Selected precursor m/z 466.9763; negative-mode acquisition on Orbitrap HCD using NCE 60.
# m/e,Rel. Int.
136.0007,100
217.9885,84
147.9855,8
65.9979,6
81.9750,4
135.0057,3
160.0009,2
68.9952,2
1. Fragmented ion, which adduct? [M-H]-
2. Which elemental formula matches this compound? C16H12ClF3N2O5S2
3. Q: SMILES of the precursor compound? COc1cc(Cl)c(NS(=O)(=O)c2cc(-c3cc(C(F)(F)F)on3)cs2)c(OC)c1
4. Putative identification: N-(2-chloro-4,6-dimethoxyphenyl)-4-[5-(trifluoromethyl)-1,2-oxazol-3-yl]thiophene-2-sulfonamide
